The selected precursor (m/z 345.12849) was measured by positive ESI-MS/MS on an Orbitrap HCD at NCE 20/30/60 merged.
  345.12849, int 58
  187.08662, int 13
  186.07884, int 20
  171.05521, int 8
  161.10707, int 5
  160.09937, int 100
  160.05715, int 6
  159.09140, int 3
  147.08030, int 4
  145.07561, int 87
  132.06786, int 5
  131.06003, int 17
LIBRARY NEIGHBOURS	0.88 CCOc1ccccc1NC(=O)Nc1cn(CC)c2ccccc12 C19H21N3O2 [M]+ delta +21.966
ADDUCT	[M]+
NEUTRAL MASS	345.1289
FORMULA	C18H17F2N3O2
FRAGMENTS	186.07884 C11H10N2O+; 160.09937 C10H12N2+; 145.07561 C9H9N2+
SMILES	c1cc(NC(=O)Nc2cn(CC)c3ccccc23)ccc1OC(F)F
